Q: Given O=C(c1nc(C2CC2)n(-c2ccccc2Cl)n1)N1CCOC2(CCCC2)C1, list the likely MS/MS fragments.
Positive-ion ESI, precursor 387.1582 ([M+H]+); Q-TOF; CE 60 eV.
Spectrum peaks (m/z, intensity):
151.006 100.0; 246.044 69.7; 111.000 26.8;
99.000 18.9; 245.060 16.2; 139.006 13.9;
179.002 12.7; 123.000 7.0; 264.054 5.9;
81.070 4.0
